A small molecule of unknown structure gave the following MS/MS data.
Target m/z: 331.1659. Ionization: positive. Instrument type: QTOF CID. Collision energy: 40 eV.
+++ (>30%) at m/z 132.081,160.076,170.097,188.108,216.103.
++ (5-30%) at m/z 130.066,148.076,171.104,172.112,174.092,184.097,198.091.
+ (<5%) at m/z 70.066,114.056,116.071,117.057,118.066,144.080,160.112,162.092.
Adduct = [M+H]+
Precursor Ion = C18H23N2O4+
Formula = C18H22N2O4
Smiles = O=C(O)C1CCCN1C(=O)CCCN1C(=O)CCc2ccccc21
Name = (2R)-1-[4-(2-oxo-1,2,3,4-tetrahydroquinolin-1-yl)butanoyl]pyrrolidine-2-carboxylic acid
